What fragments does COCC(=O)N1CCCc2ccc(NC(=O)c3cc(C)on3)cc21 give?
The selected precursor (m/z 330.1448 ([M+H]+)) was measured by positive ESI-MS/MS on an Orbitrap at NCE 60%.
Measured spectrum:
MZ | INTENSITY | Ion
43.0176 | 39 | C2H3O+
45.0333 | 37 | C2H5O+
128.0337 | 85 | 
144.0804 | 30 | C10H10N+
159.0548 | 25 | C9H7N2O+
172.0866 | 51 | C10H10N3+
184.0866 | 19 | C11H10N3+
187.0862 | 76 | C11H11N2O+
188.0942 | 19 | C11H12N2O+
200.0815 | 94 | C11H10N3O+
200.1177 | 28 | C12H14N3+
210.1023 | 68 | C13H12N3+
212.0817 | 37 | C12H10N3O+
215.0813 | 38 | C12H11N2O2+
226.0973 | 34 | C13H12N3O+
228.1130 | 100 | C13H14N3O+
